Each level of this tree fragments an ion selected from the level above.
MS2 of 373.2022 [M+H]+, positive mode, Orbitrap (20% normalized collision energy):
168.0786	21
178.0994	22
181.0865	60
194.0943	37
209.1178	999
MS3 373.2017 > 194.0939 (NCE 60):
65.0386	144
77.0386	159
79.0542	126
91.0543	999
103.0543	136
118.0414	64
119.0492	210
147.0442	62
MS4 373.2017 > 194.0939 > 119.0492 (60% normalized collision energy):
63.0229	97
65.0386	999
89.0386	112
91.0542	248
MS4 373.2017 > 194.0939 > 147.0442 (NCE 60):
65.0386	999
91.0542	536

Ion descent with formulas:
C22H29O5+ -(C11H15O2)-> C11H14O3+ -(C3H7O2)-> C8H7O+
C22H29O5+ -(C11H15O2)-> C11H14O3+ -(C2H7O)-> C9H7O2+
FORMULA	C22H28O5
SMILES	C=CCc1ccc(OC(C)Cc2cc(OC)c(OC)c(OC)c2)c(OC)c1
